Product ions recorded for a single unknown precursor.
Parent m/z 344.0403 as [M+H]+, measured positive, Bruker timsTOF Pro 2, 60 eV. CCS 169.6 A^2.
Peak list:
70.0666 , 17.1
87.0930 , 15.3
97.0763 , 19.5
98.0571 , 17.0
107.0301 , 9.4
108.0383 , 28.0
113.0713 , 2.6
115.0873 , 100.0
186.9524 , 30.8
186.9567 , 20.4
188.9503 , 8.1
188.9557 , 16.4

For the [M+H]+ case the neutral comes to 344.0403 - 1.0073 = 343.0330 Da.
Allowing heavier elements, C13H15BrFN3O2 fits at -0.4 ppm (RDBE 7).
Given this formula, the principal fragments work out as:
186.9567 C7H5BrF+, loss of C6H11N3O2
115.0873 C5H11N2O+, loss of C8H5BrFNO
108.0383 C7H5F+, loss of C6H11BrN3O2
107.0301 C7H4F+, loss of C6H12BrN3O2
97.0763 C5H9N2+, loss of C8H7BrFNO2
87.0930 C4H11N2+, loss of C9H5BrFNO2
70.0666 C4H8N+, loss of C9H8BrFN2O2; pyrrolinium (proline/pyrrolidine immonium)
The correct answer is 1-[(3-bromo-5-fluorophenyl)methyl]-3-(1-methyl-2-oxopyrrolidin-3-yl)urea, C13H15BrFN3O2, SMILES CN1CCC(NC(=O)NCc2cc(F)cc(Br)c2)C1=O.
